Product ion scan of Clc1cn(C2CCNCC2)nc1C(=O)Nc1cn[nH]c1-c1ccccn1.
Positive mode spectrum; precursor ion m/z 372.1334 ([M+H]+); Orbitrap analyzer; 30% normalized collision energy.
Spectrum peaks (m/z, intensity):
mz,intensity
372.1347,2
354.1239,9
289.0609,88
273.0660,5
271.0500,14
212.0588,6
161.0821,100
84.0805,44
82.0649,4
56.0493,7
55.0541,2
